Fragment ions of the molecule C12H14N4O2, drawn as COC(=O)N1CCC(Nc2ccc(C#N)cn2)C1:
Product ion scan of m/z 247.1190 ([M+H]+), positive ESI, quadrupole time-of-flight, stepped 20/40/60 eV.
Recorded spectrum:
247.120 1.00, 215.094 0.95, 144.056 0.38, 103.030 0.26, 172.088 0.14, 132.057 0.09, 187.062 0.09, 157.064 0.08
